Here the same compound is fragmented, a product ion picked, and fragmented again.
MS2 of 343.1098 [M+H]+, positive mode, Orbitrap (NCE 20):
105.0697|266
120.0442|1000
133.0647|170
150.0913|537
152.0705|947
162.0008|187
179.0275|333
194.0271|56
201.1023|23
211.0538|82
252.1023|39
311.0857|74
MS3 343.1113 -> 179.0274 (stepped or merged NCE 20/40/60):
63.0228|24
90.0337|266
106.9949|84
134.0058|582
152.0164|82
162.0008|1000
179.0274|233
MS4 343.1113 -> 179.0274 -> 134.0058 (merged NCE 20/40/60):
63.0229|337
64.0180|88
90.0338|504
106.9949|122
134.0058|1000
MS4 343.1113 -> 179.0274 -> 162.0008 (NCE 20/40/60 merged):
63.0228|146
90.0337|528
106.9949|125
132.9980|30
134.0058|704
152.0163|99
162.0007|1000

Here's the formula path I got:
C18H19N2O3S+ -(C10H12O2)-> C8H7N2OS+ -(CH3NO)-> C7H4NS+
C18H19N2O3S+ -(C10H12O2)-> C8H7N2OS+ -(H3N)-> C8H4NOS+
{"formula": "C18H18N2O3S", "smiles": "COC(=O)c1ccccc1NC(=S)NC(=O)CCc1ccccc1"}
